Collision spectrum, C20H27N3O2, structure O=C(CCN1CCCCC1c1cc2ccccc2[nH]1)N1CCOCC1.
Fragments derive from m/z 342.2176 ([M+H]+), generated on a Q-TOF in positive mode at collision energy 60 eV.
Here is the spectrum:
ProductMz	norm. int.
88.076	379
130.066	999
143.075	844
156.081	687
167.074	392
168.081	920
169.088	556
184.113	759
Ion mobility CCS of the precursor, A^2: 180.4
